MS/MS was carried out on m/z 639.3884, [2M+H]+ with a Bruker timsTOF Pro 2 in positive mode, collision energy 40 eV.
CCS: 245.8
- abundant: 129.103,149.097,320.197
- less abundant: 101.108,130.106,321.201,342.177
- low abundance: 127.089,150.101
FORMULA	C17H25N3O3
FRAGMENTS	320.197 C17H26N3O3+; 149.097 C10H13O+; 129.103 C6H13N2O+; 101.108 C5H13N2+
RDBE	7
GROUPS	lactam, phenol, urea, benzene ring, piperazine
SMILES	Cc1cc(CCNC(=O)N2CC(=O)N(C)C(C)C2)cc(C)c1O
